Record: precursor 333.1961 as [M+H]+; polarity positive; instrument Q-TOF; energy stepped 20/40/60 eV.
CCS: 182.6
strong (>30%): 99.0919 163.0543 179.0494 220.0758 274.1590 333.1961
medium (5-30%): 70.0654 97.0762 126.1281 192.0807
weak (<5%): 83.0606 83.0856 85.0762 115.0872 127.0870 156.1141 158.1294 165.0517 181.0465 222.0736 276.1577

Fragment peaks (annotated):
274.1590 C12H24N3O2S+, 220.0758 C7H14N3O3S+, 99.0919 C5H11N2+
m/z 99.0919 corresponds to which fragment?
C5H11N2+
Precursor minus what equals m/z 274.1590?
C2H5NO
What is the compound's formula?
C14H28N4O3S
DBE:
3
Annotated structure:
CN(C1CCCCC1)S(=O)(=O)N1CCN(CCC(N)=O)CC1
